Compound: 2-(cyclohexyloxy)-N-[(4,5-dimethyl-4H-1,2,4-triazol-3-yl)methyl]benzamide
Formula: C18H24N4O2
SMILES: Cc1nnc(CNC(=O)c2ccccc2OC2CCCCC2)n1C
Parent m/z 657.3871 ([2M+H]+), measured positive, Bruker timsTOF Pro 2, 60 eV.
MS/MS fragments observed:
abundant (30-100%): 127.0984; 247.1204 | less abundant (5-30%): 110.0719; 121.0289; 203.1069; 329.1991 | low abundance (0-5%): 85.0644; 185.0957
